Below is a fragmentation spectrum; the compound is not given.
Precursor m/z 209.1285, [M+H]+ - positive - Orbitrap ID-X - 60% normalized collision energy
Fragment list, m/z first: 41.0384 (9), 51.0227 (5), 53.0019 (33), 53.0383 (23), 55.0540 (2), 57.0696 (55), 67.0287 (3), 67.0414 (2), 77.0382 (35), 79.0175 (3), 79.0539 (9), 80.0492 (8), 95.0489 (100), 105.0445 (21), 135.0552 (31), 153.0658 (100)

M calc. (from [M+H]+): 209.1285 - 1.0073 = 208.1212 Da
Only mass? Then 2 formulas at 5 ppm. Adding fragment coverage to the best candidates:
C11H16N2O2 +0.2 ppm, 100%
C6H17ClN6 +4.3 ppm, 22%
The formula C11H16N2O2 best accounts for the observed fragments, at +0.2 ppm and RDBE 5.
Key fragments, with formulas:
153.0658 C7H9N2O2+, loss of butene (C4H8)
135.0552 C7H7N2O+, loss of C4H10O
105.0445 C6H5N2+, loss of C5H12O2
57.0696 C4H9+, loss of C7H8N2O2; butyl cation
41.0384 C3H5+, loss of C8H12N2O2
Verdict: 1-tert-butyl-5-cyclopropyl-1H-pyrazole-3-carboxylic acid, formula C11H16N2O2, SMILES CC(C)(C)n1nc(C(=O)O)cc1C1CC1.
